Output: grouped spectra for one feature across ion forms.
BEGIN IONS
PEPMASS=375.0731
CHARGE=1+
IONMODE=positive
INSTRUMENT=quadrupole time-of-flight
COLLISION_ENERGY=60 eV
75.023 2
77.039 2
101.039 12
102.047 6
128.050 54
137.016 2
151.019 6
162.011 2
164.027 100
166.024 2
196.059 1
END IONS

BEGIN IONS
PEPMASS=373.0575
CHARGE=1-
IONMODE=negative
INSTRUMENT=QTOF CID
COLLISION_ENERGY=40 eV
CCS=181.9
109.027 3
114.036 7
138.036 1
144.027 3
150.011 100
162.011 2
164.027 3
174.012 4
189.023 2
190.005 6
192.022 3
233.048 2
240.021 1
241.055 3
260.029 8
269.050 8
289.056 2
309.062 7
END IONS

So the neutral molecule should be 374.0658 from 375.0731 as [M+H]+; 374.0648 from 373.0575 as [M-H]-.
Formula: C16H14ClF3N2O3
Fragments: from the [M+H]+ precursor, 164.027 C9H7ClN+, 128.050 C9H6N+
Smiles: c12cc(Cl)ccc1ccn2CC(=O)N1CCC(C(=O)O)(C(F)(F)F)C1
